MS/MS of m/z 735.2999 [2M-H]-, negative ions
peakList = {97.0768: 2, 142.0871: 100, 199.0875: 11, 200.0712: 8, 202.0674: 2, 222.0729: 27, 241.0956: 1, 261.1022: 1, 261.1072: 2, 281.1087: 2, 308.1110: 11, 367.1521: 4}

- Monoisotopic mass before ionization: 368.1548
- Provide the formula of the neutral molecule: C18H22F2N2O4
- Peak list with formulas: 142.0871 C7H12NO2-
- Elucidated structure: c1(F)cccc(F)c1C(CC(=O)N(CC(C)C(=O)O)C1CC1)NC(C)=O
- MS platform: Bruker timsTOF Pro 2
- Energy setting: 60 eV
- Collision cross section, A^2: 261.2
